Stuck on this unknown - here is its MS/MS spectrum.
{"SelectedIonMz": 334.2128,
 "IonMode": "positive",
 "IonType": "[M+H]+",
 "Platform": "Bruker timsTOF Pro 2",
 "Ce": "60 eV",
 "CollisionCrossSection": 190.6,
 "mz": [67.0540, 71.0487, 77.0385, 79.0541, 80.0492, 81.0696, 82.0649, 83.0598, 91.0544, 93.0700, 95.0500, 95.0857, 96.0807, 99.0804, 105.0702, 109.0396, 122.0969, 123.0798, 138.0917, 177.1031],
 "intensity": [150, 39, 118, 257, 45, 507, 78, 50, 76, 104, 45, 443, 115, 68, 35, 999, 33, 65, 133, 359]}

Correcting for [M+H]+, the parent compound comes out at 334.2128 - 1.0073 = 333.2055 Da.
Accurate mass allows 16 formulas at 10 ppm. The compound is C18H27N3O3 (+0.8 ppm, 7 rings plus double bonds).
Identify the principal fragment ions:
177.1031 C10H13N2O+, loss of C8H15NO2
138.0917 C8H12NO+, loss of C10H16N2O2
109.0396 C5H5N2O+, loss of C13H23NO2
95.0857 C7H11+, loss of C11H17N3O3
81.0696 C6H9+, loss of C12H19N3O3
79.0541 C6H7+, loss of C12H21N3O3
67.0540 C5H7+, loss of C13H21N3O3
Pieces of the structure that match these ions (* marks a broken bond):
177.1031 *C(=O)c1cc(C2CCCC2)nn1C
109.0396 *C(=O)c1cc(*)nn1C
67.0540 *C1CCCC1
The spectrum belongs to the C18H27N3O3 compound Cn1nc(C2CCCC2)cc1C(=O)N1CCC(CCC(=O)O)CC1.
